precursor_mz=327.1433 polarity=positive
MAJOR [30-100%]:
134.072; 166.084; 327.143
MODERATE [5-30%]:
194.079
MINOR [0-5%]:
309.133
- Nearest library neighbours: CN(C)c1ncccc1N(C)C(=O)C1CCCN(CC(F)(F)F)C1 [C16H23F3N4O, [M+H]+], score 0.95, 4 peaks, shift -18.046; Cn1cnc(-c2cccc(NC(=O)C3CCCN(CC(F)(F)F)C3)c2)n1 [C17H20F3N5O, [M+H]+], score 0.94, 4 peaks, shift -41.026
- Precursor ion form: [M+H]+
- Formulas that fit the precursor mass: C14H24F2O4S (-1.0 ppm), C15H17F3N4O (+1.8 ppm), C20H22O2S (+6.0 ppm), C10H18N10OS (-7.8 ppm); 47 CHNOPSFCl formulas within 10 ppm
- What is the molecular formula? C15H17F3N4O
- What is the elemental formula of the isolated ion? C15H18F3N4O+
- Assign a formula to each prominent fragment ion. 194.079 C8H11F3NO+; 166.084 C7H11F3N+
- Fragment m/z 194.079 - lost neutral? C7H7N3
- Proposed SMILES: FC(F)(F)CN1CCCC(C(=O)Nc2ccc3c[nH]nc3c2)C1
- MS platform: Bruker timsTOF Pro 2
- Energy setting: 20 eV
- Collision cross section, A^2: 176.7
